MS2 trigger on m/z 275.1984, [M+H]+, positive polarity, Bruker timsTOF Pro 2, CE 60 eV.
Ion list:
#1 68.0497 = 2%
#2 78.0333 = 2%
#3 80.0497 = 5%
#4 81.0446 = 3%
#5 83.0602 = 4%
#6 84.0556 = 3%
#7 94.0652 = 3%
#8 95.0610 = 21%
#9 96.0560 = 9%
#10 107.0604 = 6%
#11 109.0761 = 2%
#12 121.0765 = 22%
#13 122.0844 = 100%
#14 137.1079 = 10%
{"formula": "C14H22N6", "groups": "secondary amine; pyrazole", "smiles": "n1cnc2n1CC(NCc1c[nH]nc1C(C)(C)C)CC2"}
